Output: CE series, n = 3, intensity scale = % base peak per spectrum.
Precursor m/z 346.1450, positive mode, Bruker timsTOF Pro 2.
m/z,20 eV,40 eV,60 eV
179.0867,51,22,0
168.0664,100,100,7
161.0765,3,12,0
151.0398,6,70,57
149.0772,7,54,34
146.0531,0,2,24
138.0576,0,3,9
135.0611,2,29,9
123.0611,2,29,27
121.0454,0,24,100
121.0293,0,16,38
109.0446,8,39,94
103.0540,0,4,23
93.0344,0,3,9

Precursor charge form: [M+H]+. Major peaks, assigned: 179.0867 C11H12FO+, 161.0765 C11H10F+, 149.0772 C10H10F+, 146.0531 C10H7F+, 135.0611 C9H8F+, 123.0611 C8H8F+, 121.0454 C8H6F+, 109.0446 C7H6F+. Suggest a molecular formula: C19H20FNO4. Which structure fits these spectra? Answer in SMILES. O=C(NC1(c2ccc(F)cc2)CCOCC1)c1occ2c1CCOC2.
